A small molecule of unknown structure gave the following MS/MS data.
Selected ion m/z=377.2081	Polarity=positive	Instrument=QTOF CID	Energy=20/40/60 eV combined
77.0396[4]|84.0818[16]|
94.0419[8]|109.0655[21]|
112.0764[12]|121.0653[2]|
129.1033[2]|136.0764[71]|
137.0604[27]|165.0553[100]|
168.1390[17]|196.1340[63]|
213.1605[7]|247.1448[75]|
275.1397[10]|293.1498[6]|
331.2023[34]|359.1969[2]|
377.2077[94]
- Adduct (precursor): [M+H]+
- Neutral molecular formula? C20H28N2O5
- Functional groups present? carboxylic acid; amide; methoxy; benzene ring; piperidine
- Report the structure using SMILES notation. COc1ccc(C(NC(=O)C2CCCN(C(=O)C(C)(C)C)C2)C(=O)O)cc1
